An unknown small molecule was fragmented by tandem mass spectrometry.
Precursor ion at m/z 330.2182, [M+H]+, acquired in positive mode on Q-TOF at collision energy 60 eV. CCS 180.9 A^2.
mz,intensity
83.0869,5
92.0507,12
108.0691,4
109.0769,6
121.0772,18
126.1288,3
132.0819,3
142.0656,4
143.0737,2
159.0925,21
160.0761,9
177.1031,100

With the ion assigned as [M+H]+, the free molecule has mass 330.2182 - 1.0073 = 329.2109.
Taking C19H27N3O2 from the 20 candidates at 10 ppm (+1.8 ppm error, RDBE 8).
Product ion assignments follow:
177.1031 C10H13N2O+, loss of C9H15NO
160.0761 C10H10NO+, loss of C9H18N2O
159.0925 C10H11N2+, loss of C9H17NO2
121.0772 C7H9N2+, loss of C12H19NO2
109.0769 C6H9N2+, loss of C13H19NO2
92.0507 C6H6N+, loss of C13H22N2O2
83.0869 C6H11+, loss of C13H17N3O2
The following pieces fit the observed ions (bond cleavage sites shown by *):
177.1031 *Nc1cccc(N2CCCC2=O)c1
160.0761 *c1cccc(N2CCCC2=O)c1
92.0507 *Nc1cccc(*)c1
83.0869 *C1CCCCC1
Identified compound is 2-[cyclohexyl(methyl)amino]-N-[3-(2-oxopyrrolidin-1-yl)phenyl]acetamide; C19H27N3O2; C1CCC(=O)N1c1cccc(NC(=O)CN(C)C2CCCCC2)c1
